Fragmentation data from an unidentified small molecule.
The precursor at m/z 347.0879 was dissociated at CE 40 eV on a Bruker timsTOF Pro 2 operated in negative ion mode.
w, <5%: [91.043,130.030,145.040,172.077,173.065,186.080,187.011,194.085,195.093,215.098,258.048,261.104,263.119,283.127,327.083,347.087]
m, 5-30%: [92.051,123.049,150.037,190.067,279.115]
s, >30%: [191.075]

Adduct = [M-H]-
Formula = C17H17FN2O3S
Smiles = Cc1cc(F)c(S(=O)(=O)Nc2ccccc2)cc1NC(=O)C1CC1
